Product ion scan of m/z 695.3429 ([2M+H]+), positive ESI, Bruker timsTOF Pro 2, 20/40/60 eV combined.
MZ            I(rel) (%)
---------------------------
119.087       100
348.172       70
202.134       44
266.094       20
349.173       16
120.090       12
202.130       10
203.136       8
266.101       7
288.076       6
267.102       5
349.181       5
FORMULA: C18H25N3O2S
SMILES: Cc1cc(C)cc(CS(=O)(=O)c2nnc(C)n2C2CCCCC2)c1
NAME: 4-cyclohexyl-3-[(3,5-dimethylphenyl)methanesulfonyl]-5-methyl-4H-1,2,4-triazole
